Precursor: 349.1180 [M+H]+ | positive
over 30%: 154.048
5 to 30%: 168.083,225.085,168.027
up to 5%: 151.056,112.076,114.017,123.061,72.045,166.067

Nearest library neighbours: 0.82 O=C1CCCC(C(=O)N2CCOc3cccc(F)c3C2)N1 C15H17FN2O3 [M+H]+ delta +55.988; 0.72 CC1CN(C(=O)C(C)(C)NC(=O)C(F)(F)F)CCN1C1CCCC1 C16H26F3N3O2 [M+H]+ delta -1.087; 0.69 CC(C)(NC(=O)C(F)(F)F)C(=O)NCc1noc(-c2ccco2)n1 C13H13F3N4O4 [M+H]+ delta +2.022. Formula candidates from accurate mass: C15H16F4N2O3 (+2.9 ppm), C9H19ClF2N6O4 (-4.9 ppm), C8H19F3N8S2 (-5.4 ppm), C18H15F3N2O2 (+6.2 ppm), C15H22FO6P (-8.8 ppm); 100 CHNOPSFCl formulas within 10 ppm. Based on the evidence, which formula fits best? C15H16F4N2O3. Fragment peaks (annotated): 225.085 C8H12F3N2O2+; 168.027 C5H5F3NO2+; 154.048 C5H7F3NO+. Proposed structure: CC(C)(NC(=O)C(F)(F)F)C(=O)N1CCOc2cccc(F)c2C1. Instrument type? Bruker timsTOF Pro 2. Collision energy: 40 eV. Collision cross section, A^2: 169.8.
